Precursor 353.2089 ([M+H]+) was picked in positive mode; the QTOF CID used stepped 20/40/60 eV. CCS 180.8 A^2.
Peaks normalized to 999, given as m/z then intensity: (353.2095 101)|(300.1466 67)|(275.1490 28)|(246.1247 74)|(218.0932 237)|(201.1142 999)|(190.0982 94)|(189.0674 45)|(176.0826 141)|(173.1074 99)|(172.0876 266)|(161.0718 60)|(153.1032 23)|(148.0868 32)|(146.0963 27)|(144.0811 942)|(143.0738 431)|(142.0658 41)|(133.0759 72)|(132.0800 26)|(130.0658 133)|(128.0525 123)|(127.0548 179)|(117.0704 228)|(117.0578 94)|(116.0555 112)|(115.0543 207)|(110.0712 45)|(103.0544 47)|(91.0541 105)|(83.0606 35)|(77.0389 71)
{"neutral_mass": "352.2012", "fragments": "201.1142 C11H13N4+, 144.0811 C10H10N+, 143.0738 C10H9N+", "diagnostic_ions": "91.0541 = benzyl/tropylium", "formula": "C19H24N6O", "rdbe": "11", "smiles": "CC(NCC1CCCOC1c1cn[nH]c1)c1ccccc1-n1ccnn1"}
